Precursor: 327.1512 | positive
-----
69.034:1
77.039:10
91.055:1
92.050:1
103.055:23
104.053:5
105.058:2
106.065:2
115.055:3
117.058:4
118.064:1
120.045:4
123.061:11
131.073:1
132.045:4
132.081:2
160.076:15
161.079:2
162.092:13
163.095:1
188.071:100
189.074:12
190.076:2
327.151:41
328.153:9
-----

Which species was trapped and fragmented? [M+H]+. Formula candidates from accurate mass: C19H19FN2O2 (+2.7 ppm), C13H21F3N2O4 (-4.3 ppm), C10H23ClN6O4 (-9.2 ppm); 45 CHNOPSFCl formulas within 10 ppm. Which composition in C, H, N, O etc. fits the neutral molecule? C19H19FN2O2. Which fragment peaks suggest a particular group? 77.039 = phenyl. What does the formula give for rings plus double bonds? 11. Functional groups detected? amide; lactam; benzene ring; aryl fluoride. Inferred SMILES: O=C(NCCc1cccc(F)c1)c1ccc(N2CCCC2=O)cc1. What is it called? N-[2-(3-fluorophenyl)ethyl]-4-(2-oxopyrrolidin-1-yl)benzamide. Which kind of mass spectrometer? Bruker timsTOF Pro 2. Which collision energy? stepped 20/40/60 eV. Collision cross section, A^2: 181.8.
